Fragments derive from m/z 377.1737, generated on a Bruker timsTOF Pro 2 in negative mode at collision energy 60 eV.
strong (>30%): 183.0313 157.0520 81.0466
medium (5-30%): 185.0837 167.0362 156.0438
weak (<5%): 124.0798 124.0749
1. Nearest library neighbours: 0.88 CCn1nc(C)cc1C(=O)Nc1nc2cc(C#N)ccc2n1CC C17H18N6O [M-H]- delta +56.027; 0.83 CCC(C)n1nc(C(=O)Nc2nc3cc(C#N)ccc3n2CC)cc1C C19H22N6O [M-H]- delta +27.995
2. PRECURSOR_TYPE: [M-H]-
3. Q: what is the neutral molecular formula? C20H22N6O2
4. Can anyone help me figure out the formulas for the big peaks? 185.0837 C10H9N4-; 183.0313 C9H3N4O-; 167.0362 C9H3N4-; 157.0520 C8H5N4-; 81.0466 C4H5N2-
5. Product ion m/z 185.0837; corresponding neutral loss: C10H12N2O2
6. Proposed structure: CCn1c(NC(=O)c2cc(C)nn2C2CCOCC2)nc2cc(C#N)ccc21
